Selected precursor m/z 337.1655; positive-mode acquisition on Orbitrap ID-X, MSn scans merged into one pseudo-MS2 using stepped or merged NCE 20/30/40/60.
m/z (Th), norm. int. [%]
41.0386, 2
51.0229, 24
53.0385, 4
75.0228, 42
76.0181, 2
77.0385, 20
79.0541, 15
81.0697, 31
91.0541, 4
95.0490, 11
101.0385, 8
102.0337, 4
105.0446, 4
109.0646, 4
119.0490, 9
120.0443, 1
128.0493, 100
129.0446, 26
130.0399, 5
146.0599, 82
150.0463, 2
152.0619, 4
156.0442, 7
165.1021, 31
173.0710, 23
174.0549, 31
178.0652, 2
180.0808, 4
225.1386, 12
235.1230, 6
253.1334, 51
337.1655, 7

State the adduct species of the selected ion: [M+H]+. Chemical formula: C19H20N4O2. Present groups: amide; benzene ring; pyridine. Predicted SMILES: c1cccc2ccc(C(=O)NC3(c4nc(C)no4)CCCCC3)nc12.
